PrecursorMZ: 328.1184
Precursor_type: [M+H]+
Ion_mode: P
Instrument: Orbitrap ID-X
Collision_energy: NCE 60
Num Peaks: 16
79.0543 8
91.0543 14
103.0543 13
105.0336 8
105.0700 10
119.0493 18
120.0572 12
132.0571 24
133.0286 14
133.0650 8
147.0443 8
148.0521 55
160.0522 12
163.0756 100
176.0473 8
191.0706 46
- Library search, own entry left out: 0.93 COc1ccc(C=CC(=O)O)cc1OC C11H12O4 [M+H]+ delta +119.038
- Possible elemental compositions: C9H19F2N7S2 (-0.1 ppm), C10H19ClFN5O4 (+0.5 ppm), C18H17NO5 (+1.4 ppm), C11H20ClF2N5S (+4.7 ppm); 22 CHNOPSFCl formulas within 5 ppm
- State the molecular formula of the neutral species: C18H17NO5
- What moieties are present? carboxylic acid, amide, methoxy, benzene ring
- Assigned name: tranilast
- Assigned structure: COc1ccc(C=CC(=O)Nc2ccccc2C(=O)O)cc1OC
